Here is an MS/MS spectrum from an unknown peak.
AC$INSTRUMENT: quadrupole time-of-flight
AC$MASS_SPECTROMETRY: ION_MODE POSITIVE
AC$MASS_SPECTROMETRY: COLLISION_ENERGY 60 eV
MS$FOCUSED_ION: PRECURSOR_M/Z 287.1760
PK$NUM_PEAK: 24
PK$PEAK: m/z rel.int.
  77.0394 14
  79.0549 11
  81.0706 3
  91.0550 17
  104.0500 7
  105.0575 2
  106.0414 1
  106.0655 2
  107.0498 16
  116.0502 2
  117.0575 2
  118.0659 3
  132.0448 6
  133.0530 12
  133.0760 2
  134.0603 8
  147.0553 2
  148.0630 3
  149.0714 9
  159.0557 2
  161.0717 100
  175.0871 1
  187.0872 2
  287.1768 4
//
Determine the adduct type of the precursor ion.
[M+H]+
Molecular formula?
C17H22N2O2
Translate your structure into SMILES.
Cc1ccc2oc(N3CCC4(CCOCC4)CC3)nc2c1
